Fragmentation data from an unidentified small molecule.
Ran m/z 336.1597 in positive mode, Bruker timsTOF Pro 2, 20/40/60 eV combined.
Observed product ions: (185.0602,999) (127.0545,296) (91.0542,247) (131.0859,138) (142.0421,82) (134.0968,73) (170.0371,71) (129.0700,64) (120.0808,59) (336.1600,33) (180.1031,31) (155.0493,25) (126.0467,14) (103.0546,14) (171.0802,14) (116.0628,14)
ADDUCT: [M+H]+
PRECURSOR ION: C21H22NO3+
FRAGMENTS: 185.0602 C12H9O2+, 127.0545 C10H7+, 91.0542 C7H7+
DIAGNOSTIC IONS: 91.0542 = benzyl/tropylium
FORMULA: C21H21NO3
SMILES: COc1cc2ccccc2cc1C(=O)N(CCO)Cc1ccccc1
